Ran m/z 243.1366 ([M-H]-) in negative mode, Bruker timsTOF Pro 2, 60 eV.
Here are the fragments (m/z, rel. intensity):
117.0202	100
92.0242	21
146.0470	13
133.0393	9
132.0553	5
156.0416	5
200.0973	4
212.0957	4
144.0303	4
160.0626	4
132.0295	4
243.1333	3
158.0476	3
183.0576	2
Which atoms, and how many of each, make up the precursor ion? C12H15N6-. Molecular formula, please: C12H16N6. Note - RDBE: 8. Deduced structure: c1nc(N2CCC3(CCNC3)C2)c2[nH]cnc2n1.
